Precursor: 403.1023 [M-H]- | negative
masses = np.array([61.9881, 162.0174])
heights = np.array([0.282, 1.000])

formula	C19H15F3N4O3
fragments	162.0174 C6H3F3NO-
rdbe	13
smiles	FC(F)(F)c1cc(OC2CN(C(=O)Cn3cnc4ccccc4c3=O)C2)ccn1
instrument	Orbitrap ID-X
collision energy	NCE 30
